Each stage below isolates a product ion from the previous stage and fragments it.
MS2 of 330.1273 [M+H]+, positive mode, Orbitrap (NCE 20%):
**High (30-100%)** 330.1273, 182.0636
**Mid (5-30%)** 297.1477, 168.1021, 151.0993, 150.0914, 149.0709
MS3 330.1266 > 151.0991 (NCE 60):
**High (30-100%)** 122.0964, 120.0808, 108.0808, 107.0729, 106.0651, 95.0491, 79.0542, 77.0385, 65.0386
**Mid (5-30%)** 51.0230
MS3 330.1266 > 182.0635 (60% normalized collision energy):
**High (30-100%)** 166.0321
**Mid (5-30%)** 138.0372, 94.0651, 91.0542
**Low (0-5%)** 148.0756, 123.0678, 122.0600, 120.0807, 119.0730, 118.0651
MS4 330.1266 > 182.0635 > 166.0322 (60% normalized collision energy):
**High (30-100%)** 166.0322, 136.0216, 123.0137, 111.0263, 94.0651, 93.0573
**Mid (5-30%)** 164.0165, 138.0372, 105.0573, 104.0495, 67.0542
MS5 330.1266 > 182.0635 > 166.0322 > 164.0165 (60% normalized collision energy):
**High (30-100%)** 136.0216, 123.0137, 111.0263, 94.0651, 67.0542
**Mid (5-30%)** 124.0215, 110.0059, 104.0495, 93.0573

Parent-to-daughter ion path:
C17H20N3O2S+ -(C8H7N2OS)-> C9H13NO+
C17H20N3O2S+ -(C8H8N2O)-> C9H12NOS+ -(CH4)-> C8H8NOS+ -(H2)-> C8H6NOS+
Which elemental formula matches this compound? C17H19N3O2S. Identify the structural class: Benzimidazoles. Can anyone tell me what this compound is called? Ufiprazole. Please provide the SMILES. COc1ccc2nc(SCc3ncc(C)c(OC)c3C)[nH]c2c1.
